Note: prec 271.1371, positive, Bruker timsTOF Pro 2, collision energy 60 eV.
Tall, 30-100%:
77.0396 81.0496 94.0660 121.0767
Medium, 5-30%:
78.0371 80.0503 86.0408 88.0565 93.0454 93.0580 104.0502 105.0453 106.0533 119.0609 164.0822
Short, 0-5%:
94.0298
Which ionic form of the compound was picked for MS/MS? [M+H]+
Molecular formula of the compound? C12H16F2N4O
What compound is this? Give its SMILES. C1CC(NC(=O)N2CCC(F)(F)C2)Cc2cn[nH]c21
